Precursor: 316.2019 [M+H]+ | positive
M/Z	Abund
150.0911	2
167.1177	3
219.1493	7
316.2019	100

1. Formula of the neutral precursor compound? C18H25N3O2
2. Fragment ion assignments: 219.1493 C13H19N2O+; 167.1177 C9H15N2O+
3. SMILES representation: COc1ccccc1N1CCN(C2CCN(C3CC3)C2=O)CC1
4. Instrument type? Orbitrap ID-X
5. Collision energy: NCE 20%
